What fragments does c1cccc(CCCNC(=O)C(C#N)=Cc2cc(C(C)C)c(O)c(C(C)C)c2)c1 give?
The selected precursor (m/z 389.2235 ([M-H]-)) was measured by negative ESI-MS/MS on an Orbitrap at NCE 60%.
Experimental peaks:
**abundant (30-100%)** 228.139 [C15H18NO-]	65.998
**less abundant (5-30%)** 177.128 [C12H17O-]	373.191 [C24H25N2O2-]	212.107 [C14H14NO-]	213.116 [C14H15NO-]
**low abundance (0-5%)** 389.222 [C25H29N2O2-]
